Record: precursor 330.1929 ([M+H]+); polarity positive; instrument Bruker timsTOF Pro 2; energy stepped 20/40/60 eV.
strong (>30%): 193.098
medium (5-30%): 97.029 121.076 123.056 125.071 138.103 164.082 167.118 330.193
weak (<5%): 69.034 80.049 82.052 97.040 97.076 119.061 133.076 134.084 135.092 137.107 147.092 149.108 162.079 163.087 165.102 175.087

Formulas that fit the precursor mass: C17H23N5O2 (+1.4 ppm), C15H22F3N5 (+8.8 ppm), C17H28FNO2S (+9.6 ppm); 26 CHNOPSFCl formulas within 10 ppm
What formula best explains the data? C17H23N5O2
Assign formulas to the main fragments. 193.098 C10H13N2O2+; 167.118 C9H15N2O+; 164.082 C8H10N3O+; 125.071 C6H9N2O+; 121.076 C7H9N2+
Structure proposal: CCc1cc(NC(=O)C2CCOC2c2nccn2CC)nc(C)n1
